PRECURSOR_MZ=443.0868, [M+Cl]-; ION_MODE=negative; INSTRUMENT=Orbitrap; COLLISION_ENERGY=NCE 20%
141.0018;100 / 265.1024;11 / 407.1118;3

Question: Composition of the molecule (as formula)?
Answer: C19H24N2O4S2
Question: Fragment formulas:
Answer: 407.1118 C19H23N2O4S2-, 265.1024 C13H17N2O2S-, 141.0018 C6H5O2S-
Question: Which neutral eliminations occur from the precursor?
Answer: ClH (hydrogen chloride) to 407.1118
Question: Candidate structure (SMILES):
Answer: CC(C)CS(=O)(=O)Nc1ccc2c(c1)CCCN2S(=O)(=O)c1ccccc1
